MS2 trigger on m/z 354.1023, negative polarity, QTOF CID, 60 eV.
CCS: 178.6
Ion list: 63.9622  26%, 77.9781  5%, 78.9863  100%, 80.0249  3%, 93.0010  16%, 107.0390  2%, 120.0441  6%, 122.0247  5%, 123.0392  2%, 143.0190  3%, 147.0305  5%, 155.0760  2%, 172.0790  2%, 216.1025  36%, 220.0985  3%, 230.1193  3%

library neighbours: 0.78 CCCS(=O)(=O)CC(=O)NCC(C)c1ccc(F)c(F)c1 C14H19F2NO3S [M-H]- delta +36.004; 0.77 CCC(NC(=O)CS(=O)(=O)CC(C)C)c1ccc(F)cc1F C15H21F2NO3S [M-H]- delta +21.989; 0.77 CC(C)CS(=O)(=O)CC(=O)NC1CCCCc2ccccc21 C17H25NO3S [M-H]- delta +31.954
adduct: [M-H]-
formula: C16H21NO6S
smiles: CS(=O)(=O)Cc1ccc(C(=O)N2C(C(=O)O)CC3CCCCC32)o1
